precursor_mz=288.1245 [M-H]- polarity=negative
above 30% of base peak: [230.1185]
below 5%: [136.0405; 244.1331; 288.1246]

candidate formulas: C16H19NO4 (+1.3 ppm), C17H20FNS (+6.0 ppm), C10H21F2NO6 (-6.6 ppm); 22 CHNOPSFCl formulas within 10 ppm
formula: C16H19NO4
precursor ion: C16H18NO4-
smiles: CC1(NC(=O)c2ccc(OCC(=O)O)cc2)CC=CCC1
name: 2-{4-[(1-methylcyclohex-3-en-1-yl)carbamoyl]phenoxy}acetic acid
instrument: Bruker timsTOF Pro 2
collision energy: 20 eV
ccs: 185.3
